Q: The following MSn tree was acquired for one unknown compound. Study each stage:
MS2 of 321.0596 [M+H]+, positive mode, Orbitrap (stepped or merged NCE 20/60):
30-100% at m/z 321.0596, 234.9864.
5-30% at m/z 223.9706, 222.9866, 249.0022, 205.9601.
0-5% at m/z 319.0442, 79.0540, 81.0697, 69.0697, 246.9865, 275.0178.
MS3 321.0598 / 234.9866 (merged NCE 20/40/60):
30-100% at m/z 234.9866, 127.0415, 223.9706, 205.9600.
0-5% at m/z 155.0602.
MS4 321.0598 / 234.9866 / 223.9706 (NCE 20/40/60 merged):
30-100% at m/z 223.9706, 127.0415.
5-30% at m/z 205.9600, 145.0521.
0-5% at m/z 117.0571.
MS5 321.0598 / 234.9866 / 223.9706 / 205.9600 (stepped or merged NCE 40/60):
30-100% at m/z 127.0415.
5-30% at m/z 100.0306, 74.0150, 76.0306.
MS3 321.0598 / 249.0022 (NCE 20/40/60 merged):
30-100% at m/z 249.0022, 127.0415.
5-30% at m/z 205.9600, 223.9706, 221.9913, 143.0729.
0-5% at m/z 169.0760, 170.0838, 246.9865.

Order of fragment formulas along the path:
C15H18BrN2O+, minus C5H10O gives C10H8BrN2+
C15H18BrN2O+, minus C4H8O gives C11H10BrN2+
{"formula": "C15H17BrN2O", "smiles": "OCC1CCN(c2ccc3ccc(Br)cc3n2)CC1", "name": "[1-(7-bromoquinolin-2-yl)piperidin-4-yl]methanol"}
